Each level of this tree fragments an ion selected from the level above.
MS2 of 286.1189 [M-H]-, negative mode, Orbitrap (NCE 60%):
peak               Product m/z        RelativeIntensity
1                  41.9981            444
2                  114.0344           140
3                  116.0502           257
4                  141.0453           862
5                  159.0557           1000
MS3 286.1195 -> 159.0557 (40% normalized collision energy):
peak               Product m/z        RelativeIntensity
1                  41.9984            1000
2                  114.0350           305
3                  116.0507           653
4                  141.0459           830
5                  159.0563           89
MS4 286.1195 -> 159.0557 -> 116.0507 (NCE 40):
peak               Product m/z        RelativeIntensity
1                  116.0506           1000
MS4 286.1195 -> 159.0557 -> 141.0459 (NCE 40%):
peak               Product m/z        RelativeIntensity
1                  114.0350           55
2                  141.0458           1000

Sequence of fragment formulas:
C15H16N3O3- -(C6H9NO2)-> C9H7N2O- -(CHNO)-> C8H6N-
C15H16N3O3- -(C6H9NO2)-> C9H7N2O- -(H2O)-> C9H5N2-
Which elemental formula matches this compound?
C15H17N3O3
Candidate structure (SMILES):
C1CC(O)(C(N)=O)CCN1C(=O)c1cccc2cc[nH]c12
